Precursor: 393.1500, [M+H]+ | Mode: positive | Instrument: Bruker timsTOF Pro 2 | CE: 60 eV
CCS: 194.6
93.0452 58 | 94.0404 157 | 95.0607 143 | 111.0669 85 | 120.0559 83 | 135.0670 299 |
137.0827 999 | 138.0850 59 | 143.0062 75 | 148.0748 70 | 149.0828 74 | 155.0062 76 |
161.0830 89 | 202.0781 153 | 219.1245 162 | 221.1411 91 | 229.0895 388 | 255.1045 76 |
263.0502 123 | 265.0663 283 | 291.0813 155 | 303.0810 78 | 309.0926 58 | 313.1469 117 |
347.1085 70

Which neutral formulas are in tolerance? C11H20F4N6O5 (-1.0 ppm), C19H22ClFN4O2 (+3.0 ppm), C15H27ClF2O7 (+3.5 ppm), C22H26F2S2 (-4.3 ppm), C9H26ClFN10S2 (-7.3 ppm); 143 CHNOPSFCl formulas within 10 ppm. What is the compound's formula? C19H22ClFN4O2. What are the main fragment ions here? 219.1245 C11H15N4O+; 137.0827 C6H9N4+; 135.0670 C6H7N4+; 120.0559 C6H6N3+; 94.0404 C4H4N3+. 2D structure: Fc1ccc(C2CN(c3nccc(NC4CCCOC4)n3)CCO2)c(Cl)c1.
